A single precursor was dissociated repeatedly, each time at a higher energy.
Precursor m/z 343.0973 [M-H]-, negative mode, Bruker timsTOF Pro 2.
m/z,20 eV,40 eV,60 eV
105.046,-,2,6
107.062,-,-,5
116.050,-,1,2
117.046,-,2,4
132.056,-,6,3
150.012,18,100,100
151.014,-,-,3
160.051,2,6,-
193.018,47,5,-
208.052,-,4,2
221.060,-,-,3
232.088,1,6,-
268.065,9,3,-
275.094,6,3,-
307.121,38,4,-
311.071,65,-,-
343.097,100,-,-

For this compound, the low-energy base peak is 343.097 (C17H16ClN4O2-) and the high-energy base peak is 150.012 (C8H5ClN-).
1. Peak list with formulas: 311.071 C16H12ClN4O-, 307.121 C17H15N4O2-, 193.018 C9H6ClN2O-, 150.012 C8H5ClN-
2. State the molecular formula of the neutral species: C17H17ClN4O2
3. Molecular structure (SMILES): COC1CC(c2ncc[nH]2)N(C(=O)c2[nH]c3ccccc3c2Cl)C1
